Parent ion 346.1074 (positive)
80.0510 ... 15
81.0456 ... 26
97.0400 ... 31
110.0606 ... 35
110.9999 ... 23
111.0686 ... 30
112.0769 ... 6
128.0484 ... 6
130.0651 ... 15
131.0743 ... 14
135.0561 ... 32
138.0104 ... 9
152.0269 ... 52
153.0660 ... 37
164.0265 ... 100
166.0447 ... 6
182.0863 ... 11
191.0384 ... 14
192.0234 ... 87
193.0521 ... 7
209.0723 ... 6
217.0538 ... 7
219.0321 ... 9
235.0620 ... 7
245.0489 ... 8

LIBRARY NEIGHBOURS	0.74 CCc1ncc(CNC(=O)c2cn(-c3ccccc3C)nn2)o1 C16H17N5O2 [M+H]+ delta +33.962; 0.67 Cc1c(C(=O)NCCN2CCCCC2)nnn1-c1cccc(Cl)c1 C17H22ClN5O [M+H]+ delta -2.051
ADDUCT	[M+H]+
FORMULA	C16H16ClN5O2
RDBE	11
SMILES	CCc1ncc(CNC(=O)c2nnn(-c3ccccc3Cl)c2C)o1
INSTRUMENT	Bruker timsTOF Pro 2
COLLISION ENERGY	40 eV
CCS	188.8
